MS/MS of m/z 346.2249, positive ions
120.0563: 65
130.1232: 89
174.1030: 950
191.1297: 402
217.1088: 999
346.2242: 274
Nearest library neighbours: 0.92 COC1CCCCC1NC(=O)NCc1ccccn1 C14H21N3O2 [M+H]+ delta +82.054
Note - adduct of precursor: [M+H]+
What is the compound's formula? C18H27N5O2
Precursor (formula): C18H28N5O2+
What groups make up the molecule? methoxy, urea, pyridine
Annotated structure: COCC1(CNC(=O)NC(c2nnc3ccccn23)C(C)C)CCC1
MS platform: Bruker timsTOF Pro 2
Energy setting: 20 eV
Collision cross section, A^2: 187.6
